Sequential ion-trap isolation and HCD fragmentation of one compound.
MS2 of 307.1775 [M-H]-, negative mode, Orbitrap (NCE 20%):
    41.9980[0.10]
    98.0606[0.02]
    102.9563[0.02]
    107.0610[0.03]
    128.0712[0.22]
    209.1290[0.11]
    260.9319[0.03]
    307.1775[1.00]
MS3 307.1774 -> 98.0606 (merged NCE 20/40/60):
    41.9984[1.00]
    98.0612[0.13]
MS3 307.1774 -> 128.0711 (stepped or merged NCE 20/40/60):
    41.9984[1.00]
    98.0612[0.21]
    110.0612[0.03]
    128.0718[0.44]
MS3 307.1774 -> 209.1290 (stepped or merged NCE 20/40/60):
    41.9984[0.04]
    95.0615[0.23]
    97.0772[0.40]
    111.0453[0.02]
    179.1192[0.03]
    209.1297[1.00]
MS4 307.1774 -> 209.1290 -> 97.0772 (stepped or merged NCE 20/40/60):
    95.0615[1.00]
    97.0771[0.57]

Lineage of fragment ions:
C15H23N4O3- -(C10H15N3O2)-> C5H8NO-
C15H23N4O3- -(C4H6N2O)-> C11H17N2O2- -(C6H8O2)-> C5H9N2-
{"formula": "C15H24N4O3", "smiles": "CCNC(=O)N1CCCCC1c1nnc(C2CCOCC2)o1"}
